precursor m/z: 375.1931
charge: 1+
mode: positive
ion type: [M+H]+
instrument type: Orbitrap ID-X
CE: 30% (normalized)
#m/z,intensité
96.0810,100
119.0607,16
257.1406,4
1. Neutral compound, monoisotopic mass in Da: 374.1855
2. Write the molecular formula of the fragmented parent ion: C21H23N6O+
3. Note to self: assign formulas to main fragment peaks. 257.1406 C14H17N4O+, 119.0607 C7H7N2+, 96.0810 C6H10N+
4. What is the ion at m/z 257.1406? C14H17N4O+
5. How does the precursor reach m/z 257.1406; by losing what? C7H6N2
6. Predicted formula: C21H22N6O
7. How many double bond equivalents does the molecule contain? 14
8. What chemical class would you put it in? Benzenoids > Benzene and substituted derivatives > N-phenylureas
9. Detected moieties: tertiary amine, nitrile, urea, benzene ring, piperidine, imidazole
10. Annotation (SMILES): CN1CCC(NC(=O)Nc2ccc(C#N)cc2)CC1c1nc2ccccc2[nH]1
11. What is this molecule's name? Glasdegib
